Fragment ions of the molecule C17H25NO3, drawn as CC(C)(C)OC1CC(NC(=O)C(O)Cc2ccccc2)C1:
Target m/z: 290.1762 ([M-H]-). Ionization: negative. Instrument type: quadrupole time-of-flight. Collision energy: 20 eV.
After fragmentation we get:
73.065  2 [C4H9O-] / 91.056  6 [C7H7-] / 124.040  2 [C6H6NO2-] / 198.093  46 [C13H12NO-] / 198.113  95 [C10H16NO3-] / 272.166  100 [C17H22NO2-] / 290.175  28 [C17H24NO3-]
CCS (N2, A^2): 181.7
